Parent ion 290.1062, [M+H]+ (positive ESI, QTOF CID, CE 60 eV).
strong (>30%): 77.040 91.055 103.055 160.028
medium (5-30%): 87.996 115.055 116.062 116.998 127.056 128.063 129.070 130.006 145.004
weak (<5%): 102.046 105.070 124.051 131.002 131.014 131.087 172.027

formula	C15H16ClN3O
rdbe	9
smiles	Cn1ncc(NCC2(c3ccccc3)CC2)c(Cl)c1=O
